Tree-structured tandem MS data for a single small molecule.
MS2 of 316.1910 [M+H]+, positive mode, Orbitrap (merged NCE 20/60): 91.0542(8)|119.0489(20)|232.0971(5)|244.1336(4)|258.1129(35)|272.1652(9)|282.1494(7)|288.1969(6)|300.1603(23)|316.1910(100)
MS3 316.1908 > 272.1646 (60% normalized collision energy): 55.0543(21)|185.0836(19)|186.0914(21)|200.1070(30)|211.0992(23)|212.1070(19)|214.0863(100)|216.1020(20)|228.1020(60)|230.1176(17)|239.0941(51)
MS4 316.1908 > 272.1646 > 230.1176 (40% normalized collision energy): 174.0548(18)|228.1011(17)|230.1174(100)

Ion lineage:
C19H26NO3+ -(C2H4O)-> C17H22NO2+ -(C3H6)-> C14H16NO2+
Formula: C19H25NO3
Smiles: c12cc(OC)c(OC)cc1CCN1CC(CC(C)C)C(=O)C=C21
